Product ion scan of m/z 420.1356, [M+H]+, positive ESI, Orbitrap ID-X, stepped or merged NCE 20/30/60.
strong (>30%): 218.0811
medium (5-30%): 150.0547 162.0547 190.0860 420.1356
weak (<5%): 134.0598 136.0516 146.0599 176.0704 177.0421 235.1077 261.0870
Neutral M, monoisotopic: 419.1293. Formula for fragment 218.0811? C12H12NO3+. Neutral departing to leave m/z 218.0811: C8H8F2N2O2. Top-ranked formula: C20H19F2N3O5. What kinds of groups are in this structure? lactam, urea, benzene ring. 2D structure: O=C(Nc1ccc(OC(F)F)cc1)NC1CC(=O)N(c2ccc3c(c2)OCCO3)C1.
